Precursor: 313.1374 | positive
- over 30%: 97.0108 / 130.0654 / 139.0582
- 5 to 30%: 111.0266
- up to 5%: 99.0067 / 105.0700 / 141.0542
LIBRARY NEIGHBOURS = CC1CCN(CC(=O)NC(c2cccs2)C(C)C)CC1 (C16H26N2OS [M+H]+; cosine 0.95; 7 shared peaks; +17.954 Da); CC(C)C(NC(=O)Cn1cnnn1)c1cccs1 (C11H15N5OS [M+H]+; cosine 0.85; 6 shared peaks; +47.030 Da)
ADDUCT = [M+H]+
FORMULA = C18H20N2OS
GROUPS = amide; benzene ring; indole; thiophene
SMILES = CC(C)C(NC(=O)Cc1c[nH]c2ccccc12)c1cccs1
INSTRUMENT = Bruker timsTOF Pro 2
COLLISION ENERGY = 40 eV
CCS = 169.8
